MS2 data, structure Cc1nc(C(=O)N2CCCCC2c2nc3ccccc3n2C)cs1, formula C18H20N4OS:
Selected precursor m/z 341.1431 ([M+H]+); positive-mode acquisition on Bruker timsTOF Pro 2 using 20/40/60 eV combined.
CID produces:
strong (>30%): 126.001 341.144
medium (5-30%): 98.006 133.077 195.059 199.123 209.075
weak (<5%): 92.050 145.076 157.076 170.084 171.092 183.092 258.070 272.086
